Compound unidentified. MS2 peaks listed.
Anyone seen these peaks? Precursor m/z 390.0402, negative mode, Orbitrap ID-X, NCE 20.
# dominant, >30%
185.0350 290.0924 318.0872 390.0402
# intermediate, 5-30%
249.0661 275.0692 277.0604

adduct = [M-H]-
formula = C18H15Cl2N3O3
smiles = Cc1noc(C)c1-c1cc(Cl)c(Nc2ccccc2C(=O)NO)c(Cl)c1
